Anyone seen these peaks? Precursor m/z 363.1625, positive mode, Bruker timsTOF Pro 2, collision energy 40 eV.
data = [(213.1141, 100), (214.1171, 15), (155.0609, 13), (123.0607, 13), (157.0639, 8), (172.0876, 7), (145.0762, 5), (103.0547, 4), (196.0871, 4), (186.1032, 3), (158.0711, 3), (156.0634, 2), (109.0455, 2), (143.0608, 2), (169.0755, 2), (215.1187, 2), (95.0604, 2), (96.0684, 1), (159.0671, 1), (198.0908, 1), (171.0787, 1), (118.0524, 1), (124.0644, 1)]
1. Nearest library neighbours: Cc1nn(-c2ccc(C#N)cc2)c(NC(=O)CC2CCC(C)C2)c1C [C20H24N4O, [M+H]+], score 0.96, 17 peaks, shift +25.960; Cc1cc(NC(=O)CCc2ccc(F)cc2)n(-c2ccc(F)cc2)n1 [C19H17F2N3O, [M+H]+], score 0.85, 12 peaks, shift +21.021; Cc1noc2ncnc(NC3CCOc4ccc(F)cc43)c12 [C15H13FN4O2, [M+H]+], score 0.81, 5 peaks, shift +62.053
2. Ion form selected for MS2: [M+H]+
3. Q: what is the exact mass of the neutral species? 362.1543
4. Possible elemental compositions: C10H22ClF3N8O (-1.4 ppm), C21H19FN4O (+2.6 ppm), C17H28Cl2N2O2 (+6.7 ppm), C12H23ClN8O3 (-8.1 ppm), C17H30O4S2 (-9.2 ppm); 78 CHNOPSFCl formulas within 10 ppm
5. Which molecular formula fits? C21H19FN4O
6. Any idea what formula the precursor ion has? C21H20FN4O+
7. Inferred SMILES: Cc1nn(-c2ccc(C#N)cc2)c(NC(=O)CCc2cccc(F)c2)c1C
